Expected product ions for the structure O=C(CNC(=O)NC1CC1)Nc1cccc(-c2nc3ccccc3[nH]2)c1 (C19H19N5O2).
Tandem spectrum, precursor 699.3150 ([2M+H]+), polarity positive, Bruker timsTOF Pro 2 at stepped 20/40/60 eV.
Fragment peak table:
141.065 [6]
210.099 [4]
210.103 [5]
267.122 [23]
268.121 [3]
350.162 [100]
CCS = 257.6
